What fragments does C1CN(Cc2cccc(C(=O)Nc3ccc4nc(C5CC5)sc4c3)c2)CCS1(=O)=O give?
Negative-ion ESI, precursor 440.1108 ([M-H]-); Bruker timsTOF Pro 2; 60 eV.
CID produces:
mz,Height,Ion
78.9852,17.6,CH3O2S-
217.0523,2.1,
306.0823,100.0,C18H14N2OS-
334.0989,13.5,
Ion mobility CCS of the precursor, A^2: 238.0
